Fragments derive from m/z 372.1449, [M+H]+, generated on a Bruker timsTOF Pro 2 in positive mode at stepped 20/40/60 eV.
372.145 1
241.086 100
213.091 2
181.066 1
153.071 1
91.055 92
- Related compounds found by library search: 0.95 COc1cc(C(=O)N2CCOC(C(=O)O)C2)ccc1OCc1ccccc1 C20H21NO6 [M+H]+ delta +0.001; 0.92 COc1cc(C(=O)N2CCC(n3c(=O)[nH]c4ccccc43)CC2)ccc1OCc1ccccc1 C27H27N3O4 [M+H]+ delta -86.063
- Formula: C20H21NO6
- Give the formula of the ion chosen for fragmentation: C20H22NO6+
- Major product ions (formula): 241.086 C15H13O3+, 91.055 C7H7+
- Predicted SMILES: COc1cc(C(=O)N2CCOCC2C(=O)O)ccc1OCc1ccccc1
- Proper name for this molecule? 4-[4-(benzyloxy)-3-methoxybenzoyl]morpholine-3-carboxylic acid
